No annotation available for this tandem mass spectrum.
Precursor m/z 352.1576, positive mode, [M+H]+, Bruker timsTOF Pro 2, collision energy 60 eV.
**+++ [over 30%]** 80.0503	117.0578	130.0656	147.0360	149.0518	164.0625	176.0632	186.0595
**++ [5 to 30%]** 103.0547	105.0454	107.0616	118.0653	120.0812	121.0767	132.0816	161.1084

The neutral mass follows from [M+H]+ as 352.1576 - 1.0073 = 351.1503 Da.
Accurate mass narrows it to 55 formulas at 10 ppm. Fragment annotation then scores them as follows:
C16H19F2N5O2 -1.0 ppm, 100%
C19H18FN5O +2.2 ppm, 100%
C17H23FN3O2P -2.5 ppm, 100%
C18H23ClFN3O -3.0 ppm, 100%
C16H22FN5OS -7.4 ppm, 100%
Fragment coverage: C19H18FN5O equals C16H19F2N5O2. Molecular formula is C19H18FN5O (+2.2 ppm, RDBE 13).
Candidate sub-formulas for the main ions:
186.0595 C11H7FN2+, loss of C8H12N3O
176.0632 C9H7FN3+, loss of C10H12N2O
164.0625 C8H7FN3+, loss of C11H12N2O
149.0518 C8H6FN2+, loss of C11H13N3O
147.0360 C8H4FN2+, loss of C11H15N3O
130.0656 C9H8N+, loss of C10H11FN4O
118.0653 C8H8N+, loss of C11H11FN4O
Here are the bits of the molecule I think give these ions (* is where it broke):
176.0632 *CNc1ncnc2ccc(F)cc12
164.0625 *Nc1ncnc2ccc(F)cc12
149.0518 *c1ncnc2ccc(F)cc12
147.0360 *c1ncnc2ccc(F)cc12
Correct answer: CN1C(=O)CC(CNc2ncnc3ccc(F)cc23)C1c1ccncc1 with formula C19H18FN5O
